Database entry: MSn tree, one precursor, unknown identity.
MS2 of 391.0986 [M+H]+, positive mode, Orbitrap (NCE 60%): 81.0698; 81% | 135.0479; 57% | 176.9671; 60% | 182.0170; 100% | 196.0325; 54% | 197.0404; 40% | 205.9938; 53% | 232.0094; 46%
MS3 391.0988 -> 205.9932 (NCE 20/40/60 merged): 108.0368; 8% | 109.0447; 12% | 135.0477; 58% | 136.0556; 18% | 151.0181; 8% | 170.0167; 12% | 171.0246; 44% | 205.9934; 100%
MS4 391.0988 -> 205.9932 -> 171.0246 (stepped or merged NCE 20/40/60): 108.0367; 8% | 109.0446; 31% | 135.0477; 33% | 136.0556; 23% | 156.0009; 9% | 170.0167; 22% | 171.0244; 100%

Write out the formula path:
C17H22Cl2FN2O3+ -(C9H15NO3)-> C8H7Cl2FN+ -(Cl)-> C8H7ClFN+
FORMULA	C17H21Cl2FN2O3
SMILES	O=C(NC1CCC(O)CC1)N1CCOC(c2cc(F)c(Cl)cc2Cl)C1
